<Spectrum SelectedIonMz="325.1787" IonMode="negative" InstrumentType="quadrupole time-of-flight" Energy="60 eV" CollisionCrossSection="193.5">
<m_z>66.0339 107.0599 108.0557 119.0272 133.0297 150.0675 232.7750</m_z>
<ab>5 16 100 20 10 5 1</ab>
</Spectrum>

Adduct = [M-H]-
Formula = C17H22N6O
Rdbe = 10
Groups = amide; pyrrolidine; pyrazole
Smiles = C1CC1c1cn(CC2CCCN2C(=O)c2c[nH]nc2C2CC2)nn1
Name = 4-cyclopropyl-1-{[(2S)-1-(3-cyclopropyl-1H-pyrazole-4-carbonyl)pyrrolidin-2-yl]methyl}-1H-1,2,3-triazole
